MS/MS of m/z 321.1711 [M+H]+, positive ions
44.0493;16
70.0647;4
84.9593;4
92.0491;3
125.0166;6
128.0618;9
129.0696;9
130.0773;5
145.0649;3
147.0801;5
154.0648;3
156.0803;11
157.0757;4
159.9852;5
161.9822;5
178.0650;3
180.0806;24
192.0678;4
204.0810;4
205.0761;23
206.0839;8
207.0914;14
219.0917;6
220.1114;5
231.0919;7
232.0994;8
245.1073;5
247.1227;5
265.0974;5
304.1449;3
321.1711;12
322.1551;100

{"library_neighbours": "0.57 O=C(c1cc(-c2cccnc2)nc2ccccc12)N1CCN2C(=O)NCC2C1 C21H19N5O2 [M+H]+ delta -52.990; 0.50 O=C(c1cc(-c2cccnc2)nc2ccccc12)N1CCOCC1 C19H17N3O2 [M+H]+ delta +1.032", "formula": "C19H20N4O", "fragments": "207.0914 C14H11N2+, 205.0761 C14H9N2+, 44.0493 C2H6N+", "class": "Piperidines / Phenylpiperidines", "smiles": "C1CNCC(c2ccc(-n3cc4cccc(C(N)=O)c4n3)cc2)C1", "name": "Niraparib", "instrument": "Orbitrap ID-X", "collision_energy": "NCE 20/60/75 merged"}
